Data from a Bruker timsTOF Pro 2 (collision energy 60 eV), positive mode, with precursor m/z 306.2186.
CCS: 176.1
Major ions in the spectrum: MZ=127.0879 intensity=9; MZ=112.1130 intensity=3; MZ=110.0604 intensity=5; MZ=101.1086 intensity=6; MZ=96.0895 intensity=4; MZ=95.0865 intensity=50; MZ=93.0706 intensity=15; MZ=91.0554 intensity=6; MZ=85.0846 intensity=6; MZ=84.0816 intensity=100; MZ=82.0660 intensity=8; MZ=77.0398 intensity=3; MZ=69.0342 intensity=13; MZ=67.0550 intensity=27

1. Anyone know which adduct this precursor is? [M+H]+
2. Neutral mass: 305.2103
3. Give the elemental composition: C17H27N3O2
4. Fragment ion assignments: 127.0879 C6H11N2O+, 101.1086 C5H13N2+, 95.0865 C7H11+, 93.0706 C7H9+, 84.0816 C5H10N+, 82.0660 C5H8N+, 69.0342 C4H5O+, 67.0550 C5H7+
5. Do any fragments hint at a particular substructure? 84.0816 = tetrahydropyridinium (piperidine type)
6. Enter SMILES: O=C(NCC1=CCCCC1)NC1CCN(C(=O)C2CC2)CC1
7. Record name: 3-[(cyclohex-1-en-1-yl)methyl]-1-(1-cyclopropanecarbonylpiperidin-4-yl)urea
